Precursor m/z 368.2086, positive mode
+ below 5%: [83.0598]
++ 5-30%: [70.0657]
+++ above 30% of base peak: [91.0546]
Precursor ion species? [M+H]+
Molecular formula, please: C20H25N5O2
Looking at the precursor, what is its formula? C20H26N5O2+
Annotated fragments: 91.0546 C7H7+; 70.0657 C4H8N+
Do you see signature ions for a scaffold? 91.0546 = benzyl/tropylium; 70.0657 = pyrrolinium (proline/pyrrolidine immonium)
Give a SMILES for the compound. O=C(NC1CC1)C1CCCN1C(=O)NCc1cnn(Cc2ccccc2)c1
MS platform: Bruker timsTOF Pro 2
Collision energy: 60 eV
CCS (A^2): 197.9
